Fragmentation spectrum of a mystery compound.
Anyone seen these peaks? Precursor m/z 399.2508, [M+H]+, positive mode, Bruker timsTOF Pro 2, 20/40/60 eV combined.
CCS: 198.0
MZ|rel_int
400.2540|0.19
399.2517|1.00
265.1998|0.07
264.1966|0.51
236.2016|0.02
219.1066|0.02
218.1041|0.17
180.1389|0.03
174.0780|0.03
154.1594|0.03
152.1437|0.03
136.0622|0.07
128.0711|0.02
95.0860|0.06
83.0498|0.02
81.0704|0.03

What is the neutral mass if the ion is [M+H]+? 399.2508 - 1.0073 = 398.2435 Da.
52 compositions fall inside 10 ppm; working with C21H30N6O2 (+1.3 ppm; RDBE 10).
Candidate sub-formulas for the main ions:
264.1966 C16H26NO2+, loss of C5H5N5
218.1041 C10H12N5O+, loss of C11H19NO
180.1389 C11H18NO+, loss of C10H13N5O
136.0622 C5H6N5+, loss of C16H25NO2; protonated adenine
95.0860 C7H11+, loss of C14H20N6O2
Explained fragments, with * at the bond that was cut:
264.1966 *CC1CCC(C(=O)N2CCCC3(CCCCC3)C2)O1
218.1041 *C1CCC(Cn2cnc3c(N)ncnc32)O1
180.1389 *C(=O)N1CCCC2(CCCCC2)C1
136.0622 *n1cnc2c(N)ncnc21
Spectrum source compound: n1cn(CC2CCC(C(=O)N3CCCC4(CCCCC4)C3)O2)c2ncnc(N)c12, C21H30N6O2.
